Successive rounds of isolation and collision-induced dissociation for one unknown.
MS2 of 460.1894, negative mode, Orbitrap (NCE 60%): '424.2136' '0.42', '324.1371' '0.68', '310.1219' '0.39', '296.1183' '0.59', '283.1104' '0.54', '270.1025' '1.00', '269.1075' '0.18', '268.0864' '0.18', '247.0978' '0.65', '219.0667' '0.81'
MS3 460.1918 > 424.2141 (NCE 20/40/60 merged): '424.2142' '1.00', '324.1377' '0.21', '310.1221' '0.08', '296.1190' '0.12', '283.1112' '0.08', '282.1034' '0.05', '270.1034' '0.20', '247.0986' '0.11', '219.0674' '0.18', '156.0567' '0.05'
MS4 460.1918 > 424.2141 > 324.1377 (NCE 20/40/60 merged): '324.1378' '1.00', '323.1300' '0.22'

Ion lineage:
C26H27ClN5O- -(ClH)-> C26H26N5O-
Question: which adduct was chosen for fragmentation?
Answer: [M+Cl]-
Question: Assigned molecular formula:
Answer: C26H27N5O
Question: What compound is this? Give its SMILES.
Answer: Cc1c(Cc2ccccc2)c(NCCN2CCOCC2)n2c(nc3ccccc32)c1C#N
